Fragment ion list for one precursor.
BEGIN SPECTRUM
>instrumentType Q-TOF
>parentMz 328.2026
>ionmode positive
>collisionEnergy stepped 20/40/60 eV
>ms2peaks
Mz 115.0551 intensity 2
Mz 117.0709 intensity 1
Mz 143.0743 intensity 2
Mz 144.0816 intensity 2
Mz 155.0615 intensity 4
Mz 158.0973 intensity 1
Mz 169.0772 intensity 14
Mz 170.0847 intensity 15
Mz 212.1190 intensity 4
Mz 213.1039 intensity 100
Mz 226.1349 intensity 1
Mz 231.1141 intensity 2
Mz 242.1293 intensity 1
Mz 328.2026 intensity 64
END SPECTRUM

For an [M+H]+ ion, the uncharged species has mass 328.2026 - 1.0073 = 327.1953 Da.
There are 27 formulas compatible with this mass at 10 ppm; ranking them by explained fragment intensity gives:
C19H25N3O2 +2.0 ppm, 100%
C10H27FN7O2P +1.6 ppm, 87%
C9H23F2N9O2 +3.2 ppm, 86%
On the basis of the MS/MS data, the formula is C19H25N3O2 (+2.0 ppm; 9 rings and double bonds).
Main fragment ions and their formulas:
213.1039 C13H13N2O+, loss of C6H13NO
212.1190 C13H14N3+, loss of C6H12O2
170.0847 C11H10N2+, loss of C8H16NO2
169.0772 C11H9N2+, loss of C8H17NO2
Formula C19H25N3O2 - structure Cc1cc(C)cc(-n2nc(C(=O)NCC3CCCOC3)cc2C)c1.
